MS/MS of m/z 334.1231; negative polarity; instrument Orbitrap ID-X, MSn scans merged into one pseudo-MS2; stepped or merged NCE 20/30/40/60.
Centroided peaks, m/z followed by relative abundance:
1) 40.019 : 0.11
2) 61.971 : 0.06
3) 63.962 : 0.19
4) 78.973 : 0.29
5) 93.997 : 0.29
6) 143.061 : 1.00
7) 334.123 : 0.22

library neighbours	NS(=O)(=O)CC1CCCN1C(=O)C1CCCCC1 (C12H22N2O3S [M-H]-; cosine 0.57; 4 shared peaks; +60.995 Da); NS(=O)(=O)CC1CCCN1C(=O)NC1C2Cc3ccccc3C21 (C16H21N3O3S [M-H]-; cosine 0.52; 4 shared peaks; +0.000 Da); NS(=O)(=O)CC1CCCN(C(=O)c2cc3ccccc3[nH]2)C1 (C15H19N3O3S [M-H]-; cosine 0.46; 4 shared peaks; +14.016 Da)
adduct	[M-H]-
formula	C16H21N3O3S
fragments	143.061 C9H7N2-; 93.997 CH4NO2S-; 78.973 HNO2S-; 63.962 O2S-; 61.971 NOS-; 40.019 C2H2N-
smiles	CS(=O)(=O)NC1CC(Cn2ccnc2-c2ccccc2)CC1O
